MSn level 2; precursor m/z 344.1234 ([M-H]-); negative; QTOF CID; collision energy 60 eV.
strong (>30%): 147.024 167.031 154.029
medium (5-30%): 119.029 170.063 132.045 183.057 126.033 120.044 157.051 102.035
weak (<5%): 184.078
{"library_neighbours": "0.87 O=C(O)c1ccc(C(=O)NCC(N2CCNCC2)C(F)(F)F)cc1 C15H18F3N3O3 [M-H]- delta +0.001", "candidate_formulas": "C15H18F3N3O3 (+1.9 ppm), C13H15N9O3 (+2.6 ppm), C17H19N3O5 (-5.2 ppm), C9H21ClFN7O4 (-6.0 ppm), C14H24N3O3PS (+8.9 ppm); 67 CHNOPSFCl formulas within 10 ppm", "formula": "C15H18F3N3O3", "fragments": "132.045 C8H6NO-, 120.044 C7H6NO-, 102.035 C7H4N-", "smiles": "O=C(O)c1cccc(C(=O)NCC(N2CCNCC2)C(F)(F)F)c1"}
